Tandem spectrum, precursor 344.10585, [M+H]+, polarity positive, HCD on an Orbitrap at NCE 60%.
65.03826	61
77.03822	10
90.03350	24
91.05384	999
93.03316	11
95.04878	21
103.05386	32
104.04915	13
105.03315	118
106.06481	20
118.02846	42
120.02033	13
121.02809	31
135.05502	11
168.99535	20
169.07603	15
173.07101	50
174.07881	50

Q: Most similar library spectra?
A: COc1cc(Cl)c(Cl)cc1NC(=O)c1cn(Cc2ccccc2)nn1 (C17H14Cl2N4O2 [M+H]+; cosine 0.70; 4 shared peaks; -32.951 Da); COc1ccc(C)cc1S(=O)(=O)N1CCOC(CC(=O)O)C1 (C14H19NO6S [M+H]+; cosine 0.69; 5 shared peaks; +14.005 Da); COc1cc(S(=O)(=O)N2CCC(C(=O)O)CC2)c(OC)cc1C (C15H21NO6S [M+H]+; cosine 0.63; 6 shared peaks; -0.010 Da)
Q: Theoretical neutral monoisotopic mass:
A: 343.0991
Q: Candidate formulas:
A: C9H21N5O5S2 (+0.5 ppm), C15H19F2N3S2 (-0.8 ppm), C17H17N3O3S (-1.4 ppm), C10H11F6N7 (+1.6 ppm); 41 CHNOPSFCl formulas within 5 ppm
Q: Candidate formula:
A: C17H17N3O3S
Q: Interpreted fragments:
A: 174.07881 C10H10N2O+, 173.07101 C10H9N2O+, 91.05384 C7H7+
Q: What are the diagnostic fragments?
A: 91.05384 = benzyl/tropylium
Q: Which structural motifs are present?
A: sulfonamide, benzene ring
Q: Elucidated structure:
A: CCc1nnc(-c2cccc(S(=O)(=O)NCc3ccccc3)c2)o1
Q: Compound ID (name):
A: N-benzyl-3-(5-ethyl-1,3,4-oxadiazol-2-yl)benzene-1-sulfonamide
